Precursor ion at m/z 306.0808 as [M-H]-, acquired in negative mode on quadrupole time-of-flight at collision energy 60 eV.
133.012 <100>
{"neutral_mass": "307.0878", "formula": "C15H17NO4S", "precursor_ion": "C15H16NO4S-", "smiles": "COCC(C)(CC(=O)O)NC(=O)c1cc2ccccc2s1"}
